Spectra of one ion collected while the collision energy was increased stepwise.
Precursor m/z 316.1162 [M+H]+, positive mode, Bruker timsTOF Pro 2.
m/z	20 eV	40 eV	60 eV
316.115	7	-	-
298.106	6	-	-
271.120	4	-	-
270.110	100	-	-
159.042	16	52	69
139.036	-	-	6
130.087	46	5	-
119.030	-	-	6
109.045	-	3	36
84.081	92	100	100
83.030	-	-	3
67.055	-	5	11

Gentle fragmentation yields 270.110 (C14H15F3NO+) as the main ion, while stronger fragmentation makes 84.081 (C5H10N+) the main ion.
{"formula": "C15H16F3NO3", "smiles": "O=C(Cc1cccc(C(F)(F)F)c1)NC1(C(=O)O)CCCC1"}
